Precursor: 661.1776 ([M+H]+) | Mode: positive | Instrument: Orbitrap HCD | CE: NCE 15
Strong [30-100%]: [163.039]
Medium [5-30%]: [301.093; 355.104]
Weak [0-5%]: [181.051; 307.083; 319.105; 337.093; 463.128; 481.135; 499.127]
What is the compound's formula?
C31H32O16
What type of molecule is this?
Organic acids and derivatives > Carboxylic acids and derivatives > Pentacarboxylic acids and derivatives
Identify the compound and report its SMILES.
CC(O)(CC(=O)O)CC(=O)OC1C(OC(=O)C=Cc2ccc(O)c(O)c2)CC(O)(C(=O)O)CC1OC(=O)C=Cc1ccc(O)c(O)c1
